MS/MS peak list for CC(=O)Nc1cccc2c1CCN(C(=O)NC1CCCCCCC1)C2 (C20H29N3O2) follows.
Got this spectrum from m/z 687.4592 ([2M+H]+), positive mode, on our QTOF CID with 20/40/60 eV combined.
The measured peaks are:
peaks = [(132.081, 5, "C9H10N+"), (174.092, 16, "C11H12NO+"), (191.118, 28, "C11H15N2O+"), (217.098, 74, "C12H13N2O2+"), (234.124, 33, "C12H16N3O2+"), (344.234, 100, "C20H30N3O2+")]
Ion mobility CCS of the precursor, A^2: 261.1
